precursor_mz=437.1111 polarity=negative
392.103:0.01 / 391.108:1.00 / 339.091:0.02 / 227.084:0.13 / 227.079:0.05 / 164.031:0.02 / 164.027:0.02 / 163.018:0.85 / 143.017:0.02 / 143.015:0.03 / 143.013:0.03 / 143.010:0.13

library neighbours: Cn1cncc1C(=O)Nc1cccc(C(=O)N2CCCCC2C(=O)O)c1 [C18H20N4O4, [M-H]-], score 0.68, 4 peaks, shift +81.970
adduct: [M+HCOO]-
formula: C20H16F4N2O2
precursor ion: C21H17F4N2O4-
fragments: 391.108 C20H15F4N2O2-; 163.018 C7H3F4-
groups: amide, benzene ring, trifluoromethyl, aryl fluoride
name: 3-fluoro-N-{2-[2-(4-methylphenyl)-1,3-oxazol-4-yl]ethyl}-4-(trifluoromethyl)benzamide
smiles: Cc1ccc(-c2nc(CCNC(=O)c3ccc(C(F)(F)F)c(F)c3)co2)cc1
instrument: Bruker timsTOF Pro 2
collision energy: 20/40/60 eV combined
